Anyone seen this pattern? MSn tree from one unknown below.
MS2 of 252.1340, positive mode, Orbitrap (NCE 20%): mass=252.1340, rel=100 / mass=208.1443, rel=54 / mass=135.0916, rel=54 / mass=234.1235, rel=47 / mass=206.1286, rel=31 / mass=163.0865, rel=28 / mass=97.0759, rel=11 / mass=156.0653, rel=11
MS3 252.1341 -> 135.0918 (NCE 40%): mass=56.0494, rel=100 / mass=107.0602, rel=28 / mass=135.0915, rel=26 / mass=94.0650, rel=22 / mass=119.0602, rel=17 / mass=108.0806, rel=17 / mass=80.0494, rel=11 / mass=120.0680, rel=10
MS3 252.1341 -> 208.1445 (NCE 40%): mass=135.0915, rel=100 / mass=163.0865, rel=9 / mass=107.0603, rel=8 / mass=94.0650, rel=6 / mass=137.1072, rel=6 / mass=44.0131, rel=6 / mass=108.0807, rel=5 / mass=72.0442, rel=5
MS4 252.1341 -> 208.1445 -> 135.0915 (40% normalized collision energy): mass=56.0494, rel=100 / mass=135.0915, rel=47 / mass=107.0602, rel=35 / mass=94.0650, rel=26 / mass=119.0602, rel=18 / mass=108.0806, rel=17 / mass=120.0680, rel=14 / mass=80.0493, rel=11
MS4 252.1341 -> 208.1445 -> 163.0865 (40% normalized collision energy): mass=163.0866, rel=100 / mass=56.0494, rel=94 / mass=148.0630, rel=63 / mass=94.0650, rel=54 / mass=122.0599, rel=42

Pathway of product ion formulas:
C12H18N3O3+ -(C4H7NO3)-> C8H11N2+
C12H18N3O3+ -(CO2)-> C11H18N3O+ -(C3H7NO)-> C8H11N2+
C12H18N3O3+ -(CO2)-> C11H18N3O+ -(C2H7N)-> C9H11N2O+
So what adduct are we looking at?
[M+H]+
Molecular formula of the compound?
C12H17N3O3
Connectivity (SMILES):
CCN1C(=O)CC(C(=O)O)C1c1cnn(C)c1C
